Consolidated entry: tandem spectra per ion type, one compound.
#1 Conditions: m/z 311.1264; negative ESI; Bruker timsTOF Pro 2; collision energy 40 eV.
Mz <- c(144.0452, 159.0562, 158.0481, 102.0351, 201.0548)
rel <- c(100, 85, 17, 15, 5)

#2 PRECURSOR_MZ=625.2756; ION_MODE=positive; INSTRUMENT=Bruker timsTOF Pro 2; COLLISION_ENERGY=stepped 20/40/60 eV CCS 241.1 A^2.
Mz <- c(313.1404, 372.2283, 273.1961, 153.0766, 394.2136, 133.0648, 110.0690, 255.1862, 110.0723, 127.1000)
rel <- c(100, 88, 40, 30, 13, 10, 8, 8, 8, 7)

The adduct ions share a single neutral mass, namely 312.1337 from 311.1264 as [M-H]-; 312.1342 from 625.2756 as [2M+H]+.
Based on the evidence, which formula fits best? C15H16N6O2. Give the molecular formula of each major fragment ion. from the [M-H]- precursor, 201.0548 C8H5N6O-; 159.0562 C9H7N2O-; 144.0452 C9H6NO-. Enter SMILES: CCn1cnnc1CNC(=O)Nc1cc(-c2ccccc2)on1.
